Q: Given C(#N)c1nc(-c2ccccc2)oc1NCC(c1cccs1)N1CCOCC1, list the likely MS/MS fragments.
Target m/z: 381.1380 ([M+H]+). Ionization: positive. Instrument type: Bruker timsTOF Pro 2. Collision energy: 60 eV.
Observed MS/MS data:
strong (>30%): 109.011 [C6H5S+] 141.045 [C9H5N2+]
medium (5-30%): 88.076 [C4H10NO+] 89.039 104.050 105.034 121.011 [C7H5S+] 136.022 [C7H6NS+] 148.022 [C8H6NS+]
weak (<5%): 77.039 [C6H5+] 97.011 [C5H5S+] 134.006 [C7H4NS+] 162.002 169.041 [C10H5N2O+]
CCS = 192.3
